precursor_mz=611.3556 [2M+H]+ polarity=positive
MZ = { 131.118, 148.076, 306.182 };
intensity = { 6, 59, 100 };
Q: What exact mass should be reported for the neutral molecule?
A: 305.1739
Q: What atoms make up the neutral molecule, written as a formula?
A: C16H23N3O3
Q: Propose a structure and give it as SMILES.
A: NCC1(O)CCN(C(=O)C2NCCOc3ccccc32)CC1
Q: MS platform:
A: Bruker timsTOF Pro 2
Q: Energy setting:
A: 20/40/60 eV combined
Q: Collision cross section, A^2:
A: 245.6
